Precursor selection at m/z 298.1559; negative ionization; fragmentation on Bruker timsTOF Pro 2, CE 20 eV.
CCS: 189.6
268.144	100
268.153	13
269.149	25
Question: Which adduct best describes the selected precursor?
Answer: [M-H]-
Question: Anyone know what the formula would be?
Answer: C17H21N3O2
Question: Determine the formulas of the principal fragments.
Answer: 268.144 C16H18N3O-
Question: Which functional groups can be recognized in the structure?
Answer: amide; alcohol; benzene ring; pyrazole
Question: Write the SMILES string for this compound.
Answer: Cc1n[nH]c(C)c1C(C)C(=O)N1CC(CO)c2ccccc21
